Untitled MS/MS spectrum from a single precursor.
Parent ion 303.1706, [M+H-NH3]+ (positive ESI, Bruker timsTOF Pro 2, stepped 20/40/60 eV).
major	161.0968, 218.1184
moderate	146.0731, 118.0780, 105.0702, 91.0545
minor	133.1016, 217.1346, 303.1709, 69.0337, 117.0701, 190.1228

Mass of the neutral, [M+H-NH3]+ basis: 303.1706 + 16.0193 = 319.1899 Da
Candidates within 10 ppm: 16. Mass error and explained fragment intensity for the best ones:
C17H25N3O3 +0.9 ppm, 100%
C11H26N7O2P +4.1 ppm, 100%
C10H22FN9O2 +5.7 ppm, 100%
C15H24F3N3O +8.5 ppm, 81%
C13H21N9O +9.3 ppm, 83%
Result: C17H25N3O3 (+0.9 ppm, RDBE 7). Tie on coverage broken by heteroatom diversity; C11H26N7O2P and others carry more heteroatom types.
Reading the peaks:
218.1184 C13H16NO2+, loss of C4H7NO
161.0968 C11H13O+, loss of C6H10N2O2
146.0731 C10H10O+, loss of C7H13N2O2
133.1016 C10H13+, loss of C7H10N2O3
118.0780 C9H10+, loss of C8H13N2O3
Fragment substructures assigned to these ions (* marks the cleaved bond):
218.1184 *C(=O)CNC(=O)c1ccc(C(C)(C)C)cc1
161.0968 *C(=O)c1ccc(C(C)(C)C)cc1
133.1016 *c1ccc(C(C)(C)C)cc1
The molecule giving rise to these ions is CC(CC(N)=O)NC(=O)CNC(=O)c1ccc(C(C)(C)C)cc1 (C17H25N3O3).
